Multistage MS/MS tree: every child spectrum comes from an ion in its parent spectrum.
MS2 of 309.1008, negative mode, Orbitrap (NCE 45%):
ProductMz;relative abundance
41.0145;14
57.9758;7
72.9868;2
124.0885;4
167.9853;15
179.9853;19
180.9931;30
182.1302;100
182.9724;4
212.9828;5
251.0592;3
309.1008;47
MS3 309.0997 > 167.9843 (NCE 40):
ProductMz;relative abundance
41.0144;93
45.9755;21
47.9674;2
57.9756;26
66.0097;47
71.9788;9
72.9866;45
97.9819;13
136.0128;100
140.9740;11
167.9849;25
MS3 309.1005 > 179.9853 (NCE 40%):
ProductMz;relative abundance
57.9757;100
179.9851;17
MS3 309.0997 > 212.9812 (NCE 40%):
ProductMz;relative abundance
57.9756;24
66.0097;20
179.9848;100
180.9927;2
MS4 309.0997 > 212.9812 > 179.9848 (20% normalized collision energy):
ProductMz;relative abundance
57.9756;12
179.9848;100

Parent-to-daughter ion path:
C11H16F3N4OS- -(C8H15NO)-> C3HF3N3S-
C11H16F3N4OS- -(C7H15NO)-> C4HF3N3S-
Note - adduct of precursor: [M-H]-
Give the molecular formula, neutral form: C11H17F3N4OS
Assigned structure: CC1(C)CN(CCNc2nc(C(F)(F)F)ns2)CCO1
